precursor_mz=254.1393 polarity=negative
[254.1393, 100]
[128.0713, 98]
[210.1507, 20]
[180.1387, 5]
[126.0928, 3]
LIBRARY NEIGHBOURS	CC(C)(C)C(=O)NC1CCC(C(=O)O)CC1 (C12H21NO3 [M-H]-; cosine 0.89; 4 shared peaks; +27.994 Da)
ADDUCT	[M-H]-
FORMULA	C13H21NO4
SMILES	O=C(O)C1CCCN(C(=O)CC2CCCCO2)C1
INSTRUMENT	Bruker timsTOF Pro 2
COLLISION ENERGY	20 eV
CCS	173.2
